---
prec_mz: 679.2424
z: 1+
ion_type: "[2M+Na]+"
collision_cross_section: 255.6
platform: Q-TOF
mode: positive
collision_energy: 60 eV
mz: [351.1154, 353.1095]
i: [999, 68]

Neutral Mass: 328.1257
Formula: C15H21FN2O3S
Precursor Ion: C30H42F2N4NaO6S2+
